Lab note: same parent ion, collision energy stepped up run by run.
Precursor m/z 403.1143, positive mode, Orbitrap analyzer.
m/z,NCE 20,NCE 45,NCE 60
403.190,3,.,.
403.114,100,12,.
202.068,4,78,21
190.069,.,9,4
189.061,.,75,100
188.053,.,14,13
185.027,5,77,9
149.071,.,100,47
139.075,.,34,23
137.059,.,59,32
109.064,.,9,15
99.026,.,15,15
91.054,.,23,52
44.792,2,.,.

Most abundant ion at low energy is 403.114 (C20H23N2O3S2+); at high energy it is 189.061 (C11H11NS+).
{"adduct": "[M+H]+", "fragments": "202.068 C12H12NS+; 189.061 C11H11NS+; 188.053 C11H10NS+; 185.027 C8H9O3S+; 109.064 C7H9O+; 91.054 C7H7+", "formula": "C20H22N2O3S2", "smiles": "COc1ccc(S(=O)(=O)NCCc2sc(-c3ccccc3)nc2C)cc1C"}
